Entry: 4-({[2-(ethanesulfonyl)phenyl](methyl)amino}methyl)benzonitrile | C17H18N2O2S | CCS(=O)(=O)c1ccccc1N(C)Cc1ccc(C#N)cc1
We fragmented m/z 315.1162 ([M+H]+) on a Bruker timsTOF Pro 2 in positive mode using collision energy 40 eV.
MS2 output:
- tall (>30%): 116.050 [C8H6N+] 207.092 [C14H11N2+]
- medium (5-30%): 89.039 [C7H5+] 104.050 [C7H6N+] 105.058 [C7H7N+] 106.066 [C7H8N+] 120.081 [C8H10N+] 152.017 [C7H6NOS+] 190.066 [C14H8N+] 199.066 [C9H13NO2S+] 221.108 [C15H13N2+] 222.115 [C15H14N2+]
CCS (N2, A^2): 172.0
